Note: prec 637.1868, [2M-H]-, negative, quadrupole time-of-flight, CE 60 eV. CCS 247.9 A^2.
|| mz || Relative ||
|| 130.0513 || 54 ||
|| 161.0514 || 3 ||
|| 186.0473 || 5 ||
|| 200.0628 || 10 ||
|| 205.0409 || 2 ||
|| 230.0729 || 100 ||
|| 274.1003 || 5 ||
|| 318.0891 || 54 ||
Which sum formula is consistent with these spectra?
C15H14FN3O4
Resolved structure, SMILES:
O=C(O)C1CN(C(=O)c2c[nH]nc2-c2ccc(F)cc2)CCO1
